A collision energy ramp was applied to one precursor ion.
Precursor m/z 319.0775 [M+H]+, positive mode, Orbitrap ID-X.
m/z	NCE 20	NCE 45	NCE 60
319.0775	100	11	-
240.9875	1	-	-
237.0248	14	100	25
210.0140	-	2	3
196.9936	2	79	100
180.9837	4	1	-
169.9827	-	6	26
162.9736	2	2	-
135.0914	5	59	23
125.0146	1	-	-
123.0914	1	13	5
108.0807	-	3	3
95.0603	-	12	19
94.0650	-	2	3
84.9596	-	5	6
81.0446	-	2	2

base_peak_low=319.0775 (C15H16ClN4S+); base_peak_high=196.9936 (C8H6ClN2S+)
Annotate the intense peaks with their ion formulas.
237.0248 C11H10ClN2S+, 196.9936 C8H6ClN2S+, 169.9827 C7H5ClNS+, 135.0914 C8H11N2+, 123.0914 C7H11N2+, 95.0603 C5H7N2+
Composition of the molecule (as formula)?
C15H15ClN4S
Resolved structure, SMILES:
Cc1cnn(CC2CN(c3nc4c(Cl)cccc4s3)C2)c1
Assigned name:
4-chloro-2-{3-[(4-methyl-1H-pyrazol-1-yl)methyl]azetidin-1-yl}-1,3-benzothiazole
